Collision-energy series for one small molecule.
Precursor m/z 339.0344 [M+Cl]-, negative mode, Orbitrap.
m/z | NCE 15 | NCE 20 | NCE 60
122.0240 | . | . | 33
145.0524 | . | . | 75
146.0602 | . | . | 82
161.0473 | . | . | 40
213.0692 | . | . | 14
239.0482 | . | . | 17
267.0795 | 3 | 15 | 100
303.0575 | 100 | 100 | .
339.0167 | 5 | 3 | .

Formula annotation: C12H17ClN2O3S. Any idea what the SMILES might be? CC(Cl)C(=O)Nc1ccc(S(=O)(=O)NC(C)C)cc1.
